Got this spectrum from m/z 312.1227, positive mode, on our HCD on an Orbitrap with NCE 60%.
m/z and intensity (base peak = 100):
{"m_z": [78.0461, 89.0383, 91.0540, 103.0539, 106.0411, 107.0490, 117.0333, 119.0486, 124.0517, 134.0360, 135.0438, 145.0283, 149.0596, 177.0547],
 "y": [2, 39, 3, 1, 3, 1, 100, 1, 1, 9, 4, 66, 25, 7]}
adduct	[M+H-H2O]+
formula	C18H19NO5
smiles	COc1cc(C=CC(=O)NCC(O)c2ccc(O)cc2)ccc1O
name	N-trans-Feruloyloctopamine
